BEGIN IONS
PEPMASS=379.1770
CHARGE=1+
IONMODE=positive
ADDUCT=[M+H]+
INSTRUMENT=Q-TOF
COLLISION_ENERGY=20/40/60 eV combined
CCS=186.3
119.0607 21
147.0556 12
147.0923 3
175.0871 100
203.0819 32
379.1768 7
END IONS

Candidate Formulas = C21H22N4O3 (+1.4 ppm), C11H23FN10O2S (-3.4 ppm), C16H28F2N4S2 (-6.9 ppm), C19H21F3N4O (+7.9 ppm); 89 CHNOPSFCl formulas within 10 ppm
Formula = C21H22N4O3
Fragments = 203.0819 C11H11N2O2+; 175.0871 C10H11N2O+; 147.0556 C8H7N2O+; 119.0607 C7H7N2+
Rdbe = 13
Name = 2-(3-ethyl-2-oxo-2,3-dihydro-1H-1,3-benzodiazol-1-yl)-N-[3-(5-oxopyrrolidin-2-yl)phenyl]acetamide
Smiles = C1CC(c2cccc(NC(=O)Cn3c(=O)n(CC)c4ccccc43)c2)NC1=O
